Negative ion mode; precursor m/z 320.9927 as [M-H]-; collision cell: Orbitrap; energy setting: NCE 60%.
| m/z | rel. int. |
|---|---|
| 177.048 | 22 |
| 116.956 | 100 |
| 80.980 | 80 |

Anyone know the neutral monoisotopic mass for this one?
322.0001
Write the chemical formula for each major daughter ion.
80.980 C4HS-
Ion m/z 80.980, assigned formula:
C4HS-
What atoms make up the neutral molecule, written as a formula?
C14H11ClN2OS2
Number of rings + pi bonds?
10
Canonical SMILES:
CCc1cccc2sc(NC(=O)c3ccc(Cl)s3)nc12
